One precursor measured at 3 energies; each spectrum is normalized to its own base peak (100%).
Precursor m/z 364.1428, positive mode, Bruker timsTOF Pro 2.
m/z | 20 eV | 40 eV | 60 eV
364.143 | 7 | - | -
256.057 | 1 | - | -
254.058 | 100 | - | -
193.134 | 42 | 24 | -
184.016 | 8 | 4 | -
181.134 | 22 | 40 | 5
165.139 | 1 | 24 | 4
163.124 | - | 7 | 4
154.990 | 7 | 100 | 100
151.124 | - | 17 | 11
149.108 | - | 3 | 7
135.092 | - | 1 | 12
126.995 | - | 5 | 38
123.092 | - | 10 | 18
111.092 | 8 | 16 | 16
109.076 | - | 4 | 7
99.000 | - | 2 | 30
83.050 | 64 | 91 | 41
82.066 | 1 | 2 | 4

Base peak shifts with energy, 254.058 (C12H13ClNO3+) first, then 154.990 (C7H4ClO2+) at the top of the ramp.
What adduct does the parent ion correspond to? [M+H]+
Interpreted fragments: 254.058 C12H13ClNO3+; 193.134 C11H17N2O+; 181.134 C10H17N2O+; 165.139 C10H17N2+; 154.990 C7H4ClO2+; 151.124 C9H15N2+; 135.092 C8H11N2+; 126.995 C6H4ClO+
Neutral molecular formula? C18H22ClN3O3
Annotated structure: Cc1nn(C)c(C)c1C1OCCC1CNC(=O)c1cc(O)ccc1Cl
